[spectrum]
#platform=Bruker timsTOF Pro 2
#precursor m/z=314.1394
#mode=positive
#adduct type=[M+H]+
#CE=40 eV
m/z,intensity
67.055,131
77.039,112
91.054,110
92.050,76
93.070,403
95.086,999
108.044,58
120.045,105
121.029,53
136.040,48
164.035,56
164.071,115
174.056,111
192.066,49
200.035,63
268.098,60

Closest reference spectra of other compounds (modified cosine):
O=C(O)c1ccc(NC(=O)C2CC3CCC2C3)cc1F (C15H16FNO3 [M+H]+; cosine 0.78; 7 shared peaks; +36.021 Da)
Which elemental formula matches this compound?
C18H19NO4
Which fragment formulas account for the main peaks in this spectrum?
174.056 C10H8NO2+; 164.071 C9H10NO2+; 120.045 C7H6NO+; 95.086 C7H11+; 93.070 C7H9+; 91.054 C7H7+; 77.039 C6H5+; 67.055 C5H7+
What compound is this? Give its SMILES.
CCOC(=O)c1ccc(N2C(=O)C3CC=C(C)CC3C2=O)cc1
